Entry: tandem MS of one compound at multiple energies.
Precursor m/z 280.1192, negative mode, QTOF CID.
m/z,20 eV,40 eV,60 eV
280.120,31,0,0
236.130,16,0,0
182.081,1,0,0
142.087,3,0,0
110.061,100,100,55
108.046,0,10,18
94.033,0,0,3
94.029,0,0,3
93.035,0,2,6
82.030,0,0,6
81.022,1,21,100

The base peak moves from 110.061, C6H8NO-, at the lowest energy to 81.022, C4H3NO-, at the highest.
adduct	[M-H]-
fragments	236.130 C13H18NO3-, 110.061 C6H8NO-, 108.046 C6H6NO-, 81.022 C4H3NO-
formula	C14H19NO5
smiles	Cc1oc(CNC(=O)CCC2CCCO2)cc1C(=O)O
